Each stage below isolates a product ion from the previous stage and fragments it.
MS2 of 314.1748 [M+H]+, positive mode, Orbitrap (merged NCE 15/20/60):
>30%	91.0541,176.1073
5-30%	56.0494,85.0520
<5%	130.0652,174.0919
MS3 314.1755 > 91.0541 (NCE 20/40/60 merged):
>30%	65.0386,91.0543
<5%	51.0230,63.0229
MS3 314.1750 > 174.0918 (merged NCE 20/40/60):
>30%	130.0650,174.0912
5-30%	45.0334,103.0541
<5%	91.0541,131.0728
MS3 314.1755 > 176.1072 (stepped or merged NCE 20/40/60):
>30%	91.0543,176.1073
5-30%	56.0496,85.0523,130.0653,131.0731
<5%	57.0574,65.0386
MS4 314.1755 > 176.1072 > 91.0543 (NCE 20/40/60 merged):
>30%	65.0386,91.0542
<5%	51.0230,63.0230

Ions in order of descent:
C19H24NO3+ -(C12H17NO3)-> C7H7+
C19H24NO3+ -(C8H12O2)-> C11H12NO+
C19H24NO3+ -(C8H10O2)-> C11H14NO+ -(C4H7NO)-> C7H7+
{"formula": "C19H23NO3", "class": "Benzenoids / Phenol ethers", "smiles": "CCOc1ccccc1OC(c1ccccc1)C1CNCCO1", "name": "Reboxetine"}
